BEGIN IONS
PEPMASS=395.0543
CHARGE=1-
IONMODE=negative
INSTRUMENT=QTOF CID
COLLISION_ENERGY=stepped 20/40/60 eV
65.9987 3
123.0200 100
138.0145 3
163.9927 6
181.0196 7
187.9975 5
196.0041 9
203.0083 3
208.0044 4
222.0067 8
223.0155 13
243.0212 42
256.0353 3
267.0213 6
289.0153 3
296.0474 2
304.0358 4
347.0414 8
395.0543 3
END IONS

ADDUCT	[M-H]-
FORMULA	C15H11F3N6O2S
GROUPS	amide; benzene ring; thiazole; aryl fluoride
SMILES	Cc1sc(NC(=O)c2cn(CC(N)=O)nn2)nc1-c1c(F)cc(F)cc1F
